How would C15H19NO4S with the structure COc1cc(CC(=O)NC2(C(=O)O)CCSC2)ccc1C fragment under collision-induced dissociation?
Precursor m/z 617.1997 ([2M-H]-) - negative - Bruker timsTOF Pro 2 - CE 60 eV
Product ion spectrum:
ProductMz  Abund      assignment
102.0385   19         C4H8NS-
135.0820   79         C9H11O-
146.0282   51         C5H8NO2S-
218.1191   100        C13H16NO2-
